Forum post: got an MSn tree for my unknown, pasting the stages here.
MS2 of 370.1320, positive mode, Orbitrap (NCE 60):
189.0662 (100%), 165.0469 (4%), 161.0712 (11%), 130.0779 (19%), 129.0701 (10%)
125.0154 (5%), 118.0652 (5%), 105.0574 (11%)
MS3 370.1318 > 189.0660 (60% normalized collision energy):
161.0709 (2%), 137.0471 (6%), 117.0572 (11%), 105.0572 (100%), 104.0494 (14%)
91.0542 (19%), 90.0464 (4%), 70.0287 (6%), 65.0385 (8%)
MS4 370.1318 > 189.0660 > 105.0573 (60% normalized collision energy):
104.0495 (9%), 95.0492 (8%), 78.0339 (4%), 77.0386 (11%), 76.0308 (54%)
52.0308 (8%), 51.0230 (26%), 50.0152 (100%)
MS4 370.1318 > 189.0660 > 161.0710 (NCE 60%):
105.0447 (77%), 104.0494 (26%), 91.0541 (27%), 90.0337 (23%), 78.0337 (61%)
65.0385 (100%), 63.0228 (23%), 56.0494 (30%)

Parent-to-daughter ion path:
C20H21ClN3O2+ -(C10H12ClN)-> C10H9N2O2+ -(C3H2NO2)-> C7H7N+
C20H21ClN3O2+ -(C10H12ClN)-> C10H9N2O2+ -(CO)-> C9H9N2O+
{"adduct": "[M+H]+", "formula": "C20H20ClN3O2", "smiles": "O=C1NCCN1c1ccc(C(=O)N2CCCC2c2cccc(Cl)c2)cc1"}
